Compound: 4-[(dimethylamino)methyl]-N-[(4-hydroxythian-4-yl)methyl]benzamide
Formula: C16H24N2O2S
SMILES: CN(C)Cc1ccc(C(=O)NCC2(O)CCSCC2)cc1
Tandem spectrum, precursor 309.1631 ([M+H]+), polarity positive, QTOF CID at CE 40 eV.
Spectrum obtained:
91.055	15
105.070	19
106.066	50
112.034	25
120.081	100
134.061	40
148.076	38
228.084	14
